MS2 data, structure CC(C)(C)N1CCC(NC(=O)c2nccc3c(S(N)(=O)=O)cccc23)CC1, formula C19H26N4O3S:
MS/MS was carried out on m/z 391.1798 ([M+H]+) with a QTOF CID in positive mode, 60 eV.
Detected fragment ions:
84.081  211
134.007  115
143.061  68
161.018  362
162.004  274
189.996  71
207.023  999
225.034  63
